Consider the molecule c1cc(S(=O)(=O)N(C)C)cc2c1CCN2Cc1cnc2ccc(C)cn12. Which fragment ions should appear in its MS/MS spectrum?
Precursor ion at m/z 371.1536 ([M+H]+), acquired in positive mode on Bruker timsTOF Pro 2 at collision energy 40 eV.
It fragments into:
strong (>30%): 146.084 [C9H10N2+] 145.076 [C9H9N2+]
medium (5-30%): 239.086 133.077 [C8H9N2+]
CCS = 184.4
